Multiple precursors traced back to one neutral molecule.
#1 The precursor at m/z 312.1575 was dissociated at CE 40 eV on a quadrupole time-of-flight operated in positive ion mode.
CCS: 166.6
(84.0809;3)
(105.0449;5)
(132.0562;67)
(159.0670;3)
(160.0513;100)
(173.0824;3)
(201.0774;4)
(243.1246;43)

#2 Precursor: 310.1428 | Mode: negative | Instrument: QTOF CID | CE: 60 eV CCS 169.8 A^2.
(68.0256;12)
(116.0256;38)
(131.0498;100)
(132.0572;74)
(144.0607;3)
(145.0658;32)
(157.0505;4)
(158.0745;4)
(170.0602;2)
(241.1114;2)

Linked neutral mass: 311.1502 from 312.1575 as [M+H]+, 311.1501 from 310.1428 as [M-H]-
Q: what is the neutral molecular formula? C15H17N7O. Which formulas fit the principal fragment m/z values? from the [M+H]+ precursor, 243.1246 C13H15N4O+; 201.0774 C10H9N4O+; 160.0513 C8H6N3O+; 132.0562 C7H6N3+; 105.0449 C6H5N2+. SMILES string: Cc1nc2c(C(=O)N3CCCC3Cn3ccnn3)ccnc2[nH]1.
